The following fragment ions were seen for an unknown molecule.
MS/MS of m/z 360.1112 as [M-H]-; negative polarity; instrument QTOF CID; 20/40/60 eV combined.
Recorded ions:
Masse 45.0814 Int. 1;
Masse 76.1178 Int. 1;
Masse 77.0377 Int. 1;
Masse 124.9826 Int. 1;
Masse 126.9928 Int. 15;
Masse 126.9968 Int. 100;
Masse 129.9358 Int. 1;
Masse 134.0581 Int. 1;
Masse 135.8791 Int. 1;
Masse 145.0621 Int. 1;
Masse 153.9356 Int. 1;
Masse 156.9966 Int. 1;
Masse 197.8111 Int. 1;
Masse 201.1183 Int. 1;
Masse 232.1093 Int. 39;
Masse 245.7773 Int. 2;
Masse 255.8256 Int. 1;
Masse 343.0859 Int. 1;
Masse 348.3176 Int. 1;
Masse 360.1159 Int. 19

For [M-H]- the neutral molecule weighs 360.1112 + 1.0073 = 361.1185.
My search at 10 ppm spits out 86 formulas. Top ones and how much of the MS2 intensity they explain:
C14H18F3N5OS +0.2 ppm, 93%
C17H20N3O4P -1.8 ppm, 93%
C18H20ClN3O3 -2.3 ppm, 92%
C13H17F2N5O5 -3.6 ppm, 93%
C10H25FN5O2PS2 +3.7 ppm, 94%
Product-ion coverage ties C18H20ClN3O3 with C10H25FN5O2PS2; formula assigned as C18H20ClN3O3 (-2.3 ppm, RDBE 10).
Key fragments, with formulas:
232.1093 C12H14N3O2-, loss of C6H5ClO
126.9968 C6H4ClO-, loss of C12H15N3O2
This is rac-3-(2-chlorophenoxy)-1-[(5R,7S)-5,7-dimethyl-1H,4H,5H,7H-pyrano[3,4-c]pyrazole-3-carbonyl]azetidine (C18H20ClN3O3): CC1Cc2c(C(=O)N3CC(Oc4ccccc4Cl)C3)n[nH]c2C(C)O1
